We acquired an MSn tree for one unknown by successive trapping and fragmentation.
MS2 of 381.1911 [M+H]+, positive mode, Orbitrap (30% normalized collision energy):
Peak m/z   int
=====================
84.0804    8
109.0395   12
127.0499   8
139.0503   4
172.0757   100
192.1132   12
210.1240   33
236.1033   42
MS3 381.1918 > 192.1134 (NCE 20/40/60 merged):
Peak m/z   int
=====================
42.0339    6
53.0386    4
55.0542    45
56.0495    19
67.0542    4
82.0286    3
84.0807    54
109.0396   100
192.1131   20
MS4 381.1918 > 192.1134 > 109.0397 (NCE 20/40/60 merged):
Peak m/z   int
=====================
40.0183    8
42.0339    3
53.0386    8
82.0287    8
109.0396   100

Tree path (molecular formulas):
C21H25N4O3+ -(C11H11NO2)-> C10H14N3O+ -(C5H9N)-> C5H5N2O+
Q: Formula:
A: C21H24N4O3
Q: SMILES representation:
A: Cc1cc(C)c2cc(C(=O)N3CCC(n4ncc(C(=O)O)c4C)CC3)[nH]c2c1
